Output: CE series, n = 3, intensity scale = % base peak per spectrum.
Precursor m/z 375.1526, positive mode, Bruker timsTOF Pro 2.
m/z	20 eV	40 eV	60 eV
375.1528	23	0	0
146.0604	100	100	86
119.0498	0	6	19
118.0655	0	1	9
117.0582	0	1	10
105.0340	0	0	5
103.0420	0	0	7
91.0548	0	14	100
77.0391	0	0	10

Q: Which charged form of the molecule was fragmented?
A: [M+H]+
Q: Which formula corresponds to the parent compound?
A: C20H20F2N2O3
Q: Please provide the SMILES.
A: COc1ccc(CN2CCOC(c3cccc(OC(F)F)c3)C2)cc1C#N
